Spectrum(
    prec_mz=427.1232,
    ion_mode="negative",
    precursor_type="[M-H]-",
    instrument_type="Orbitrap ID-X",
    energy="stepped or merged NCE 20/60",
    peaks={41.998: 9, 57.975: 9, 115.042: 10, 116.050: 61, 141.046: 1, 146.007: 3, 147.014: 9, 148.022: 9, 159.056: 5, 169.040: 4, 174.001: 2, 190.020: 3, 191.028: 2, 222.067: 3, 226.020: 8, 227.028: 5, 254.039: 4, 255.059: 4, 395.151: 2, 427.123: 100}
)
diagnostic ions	41.998 = cyanate
formula	C24H20N4O2S
rdbe	17
name	N-[(6-ETHYL-5-OXO-5,6-DIHYDROPYRIDO[2,3-B][1,5]BENZOTHIAZEPIN-9-YL)METHYL]-1H-INDOLE-4-CARBOXAMIDE
smiles	CCN1C(=O)c2cccnc2Sc2cc(CNC(=O)c3cccc4[nH]ccc34)ccc21
